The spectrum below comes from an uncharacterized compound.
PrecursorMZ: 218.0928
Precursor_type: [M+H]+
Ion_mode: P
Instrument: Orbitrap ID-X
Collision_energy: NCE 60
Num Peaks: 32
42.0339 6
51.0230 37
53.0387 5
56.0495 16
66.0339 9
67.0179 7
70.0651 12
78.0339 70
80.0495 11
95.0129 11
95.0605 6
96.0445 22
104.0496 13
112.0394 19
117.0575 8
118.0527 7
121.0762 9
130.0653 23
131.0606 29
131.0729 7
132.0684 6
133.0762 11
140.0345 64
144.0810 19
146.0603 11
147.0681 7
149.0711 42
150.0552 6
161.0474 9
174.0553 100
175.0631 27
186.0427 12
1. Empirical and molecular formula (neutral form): C11H11N3O2
2. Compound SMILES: Cc1cc(C)n(-c2ccc(C(=O)O)cn2)n1
